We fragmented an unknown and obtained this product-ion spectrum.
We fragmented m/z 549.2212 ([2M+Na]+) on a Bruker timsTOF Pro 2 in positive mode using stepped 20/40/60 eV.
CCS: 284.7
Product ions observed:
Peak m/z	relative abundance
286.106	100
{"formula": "C14H17NO4", "name": "1-(furan-2-carbonyl)-octahydro-1H-indole-2-carboxylic acid", "smiles": "c1ccoc1C(=O)N1C(C(=O)O)CC2CCCCC21"}
